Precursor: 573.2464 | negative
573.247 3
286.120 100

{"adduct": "[2M-H]-", "neutral_mass": "287.1270", "formula": "C15H17N3O3", "fragments": "286.120 C15H16N3O3-", "instrument": "Bruker timsTOF Pro 2", "collision_energy": "20 eV", "ccs": "243.9"}
